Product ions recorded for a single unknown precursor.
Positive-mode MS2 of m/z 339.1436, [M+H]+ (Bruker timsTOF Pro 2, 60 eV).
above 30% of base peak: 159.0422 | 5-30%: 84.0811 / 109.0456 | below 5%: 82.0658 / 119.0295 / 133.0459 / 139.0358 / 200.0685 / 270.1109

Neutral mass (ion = [M+H]+): 339.1436 - 1.0073 = 338.1363 Da.
Accurate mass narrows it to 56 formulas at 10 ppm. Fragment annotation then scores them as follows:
C11H15FN10O2 -0.1 ppm, 100%
C13H18F4N4O2 -0.8 ppm, 99%
C11H23FN6OS2 +1.3 ppm, 98%
C16H17F3N4O +2.6 ppm, 100%
Both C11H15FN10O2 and C16H17F3N4O rationalize the MS/MS pattern to the same extent, and the correct formula is C16H17F3N4O (+2.6 ppm, RDBE 9).
How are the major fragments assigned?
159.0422 C8H6F3+, loss of C8H12N4O
84.0811 C5H10N+, loss of C11H8F3N3O
Possible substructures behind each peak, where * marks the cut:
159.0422 *Cc1cccc(C(F)(F)F)c1
84.0811 *CC1CCCN1*
ID: O=C(Cc1cccc(C(F)(F)F)c1)N1CCCC1Cn1ccnn1  FORMULA: C16H17F3N4O
Isomers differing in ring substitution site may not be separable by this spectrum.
